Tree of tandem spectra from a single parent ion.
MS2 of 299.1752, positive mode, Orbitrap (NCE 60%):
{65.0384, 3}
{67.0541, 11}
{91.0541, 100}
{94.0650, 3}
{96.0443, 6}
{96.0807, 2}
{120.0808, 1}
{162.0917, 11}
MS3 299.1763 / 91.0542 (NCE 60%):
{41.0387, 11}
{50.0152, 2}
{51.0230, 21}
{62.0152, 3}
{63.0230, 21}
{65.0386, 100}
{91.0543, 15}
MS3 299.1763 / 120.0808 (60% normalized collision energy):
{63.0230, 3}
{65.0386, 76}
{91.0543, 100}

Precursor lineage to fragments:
C18H23N2O2+, minus C11H16N2O2 gives C7H7+
C18H23N2O2+, minus C10H13NO2 gives C8H10N+
The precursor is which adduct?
[M+H]+
Give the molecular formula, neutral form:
C18H22N2O2
Report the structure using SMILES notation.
c1cccc(=O)n1CC1(O)CCN(Cc2ccccc2)CC1
